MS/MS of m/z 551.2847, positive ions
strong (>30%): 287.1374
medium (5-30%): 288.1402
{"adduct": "[2M+Na]+", "neutral_mass": "264.1474", "formula": "C14H20N2O3", "fragments": "287.1374 C14H20N2NaO3+", "rdbe": "6", "instrument": "Bruker timsTOF Pro 2", "collision_energy": "stepped 20/40/60 eV", "ccs": "236.9"}
